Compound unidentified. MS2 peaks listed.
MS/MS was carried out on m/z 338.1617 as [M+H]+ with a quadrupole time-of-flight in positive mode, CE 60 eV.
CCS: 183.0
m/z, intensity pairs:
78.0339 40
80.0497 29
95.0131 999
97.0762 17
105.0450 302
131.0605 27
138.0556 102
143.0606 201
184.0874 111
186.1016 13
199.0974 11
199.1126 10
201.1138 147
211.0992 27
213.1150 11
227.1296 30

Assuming [M+H]+, what neutral mass results? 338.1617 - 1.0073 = 337.1544 Da.
Mass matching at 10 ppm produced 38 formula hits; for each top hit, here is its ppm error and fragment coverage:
C18H19N5O2 +1.6 ppm, 100%
C15H20FN5O3 -1.8 ppm, 100%
C16H24N3O3P -3.3 ppm, 100%
C13H20ClN9 +4.2 ppm, 100%
Spectrum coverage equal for C18H19N5O2 and C13H20ClN9. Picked C18H19N5O2, +1.6 ppm, RDBE 12.
The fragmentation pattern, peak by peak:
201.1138 C11H13N4+, loss of C7H7NO2
184.0874 C11H10N3+, loss of C7H10N2O2
138.0556 C7H8NO2+, loss of C11H12N4
105.0450 C6H5N2+, loss of C12H15N3O2
95.0131 C5H3O2+, loss of C13H17N5
For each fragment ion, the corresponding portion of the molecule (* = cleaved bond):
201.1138 *Nc1nc(-c2ccccn2)nc(C)c1C
184.0874 *c1nc(-c2ccccn2)nc(C)c1C
138.0556 *CCNC(=O)c1ccco1
105.0450 *c1nc(*)c(C)c(C)n1
Identified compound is N-(2-{[5,6-dimethyl-2-(pyridin-2-yl)pyrimidin-4-yl]amino}ethyl)furan-2-carboxamide; C18H19N5O2; Cc1nc(-c2ccccn2)nc(NCCNC(=O)c2ccco2)c1C
